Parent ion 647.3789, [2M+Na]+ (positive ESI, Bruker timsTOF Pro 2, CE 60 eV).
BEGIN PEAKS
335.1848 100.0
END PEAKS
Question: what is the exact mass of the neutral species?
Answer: 312.1950
Question: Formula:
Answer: C18H24N4O
Question: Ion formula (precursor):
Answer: C36H48N8NaO2+
Question: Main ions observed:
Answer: 335.1848 C18H24N4NaO+
